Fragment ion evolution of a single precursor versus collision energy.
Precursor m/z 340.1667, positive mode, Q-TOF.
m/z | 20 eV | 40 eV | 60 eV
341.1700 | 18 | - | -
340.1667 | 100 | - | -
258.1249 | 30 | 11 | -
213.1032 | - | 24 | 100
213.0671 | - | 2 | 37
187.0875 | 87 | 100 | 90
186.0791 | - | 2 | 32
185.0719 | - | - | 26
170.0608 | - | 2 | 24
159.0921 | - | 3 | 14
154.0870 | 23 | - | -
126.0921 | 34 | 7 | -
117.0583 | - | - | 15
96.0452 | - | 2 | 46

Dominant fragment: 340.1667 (C19H22N3O3+) at low energy, 213.1032 (C13H13N2O+) at high energy.
Which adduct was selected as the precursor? [M+H]+
What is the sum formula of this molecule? C19H21N3O3
Proposed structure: CC(NC(=O)C1CCC1)C(=O)Nc1cccc(Oc2ccncc2)c1
